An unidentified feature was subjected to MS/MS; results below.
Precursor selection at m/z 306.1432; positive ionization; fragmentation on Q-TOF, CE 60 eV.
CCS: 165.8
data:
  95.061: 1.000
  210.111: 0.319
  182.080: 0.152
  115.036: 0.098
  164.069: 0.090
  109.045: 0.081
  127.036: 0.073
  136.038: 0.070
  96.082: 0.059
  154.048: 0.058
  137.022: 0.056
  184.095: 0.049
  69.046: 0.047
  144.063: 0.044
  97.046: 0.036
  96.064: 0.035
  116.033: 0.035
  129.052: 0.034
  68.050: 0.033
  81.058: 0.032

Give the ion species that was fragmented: [M+H]+
Elemental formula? C13H18F3N3O2
Inferred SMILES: CC(C(=O)N1CCC(C(O)C(F)(F)F)CC1)n1cccn1
Can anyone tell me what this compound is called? 2-(1H-pyrazol-1-yl)-1-[4-(2,2,2-trifluoro-1-hydroxyethyl)piperidin-1-yl]propan-1-one
